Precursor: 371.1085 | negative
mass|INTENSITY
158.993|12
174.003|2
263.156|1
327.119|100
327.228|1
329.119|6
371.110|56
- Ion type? [M-H]-
- Candidate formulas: C16H21FN2O5S (+0.7 ppm), C19H18ClFN4O (+1.2 ppm), C14H23F2O7P (+2.2 ppm), C11H19F3N6O3S (-9.1 ppm); 128 CHNOPSFCl formulas within 10 ppm
- Formula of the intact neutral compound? C16H21FN2O5S
- Which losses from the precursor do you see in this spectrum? CO2 (carbon dioxide) to 327.119
- Which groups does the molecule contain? carboxylic acid; amide; sulfonamide; benzene ring; piperidine; aryl fluoride
- Connectivity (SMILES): c1(F)cc(C(=O)O)cc(S(=O)(=O)N2CCCC(NC(=O)C(C)C)C2)c1
- Instrument: Bruker timsTOF Pro 2
- CE: 20 eV
- Collision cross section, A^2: 179.4
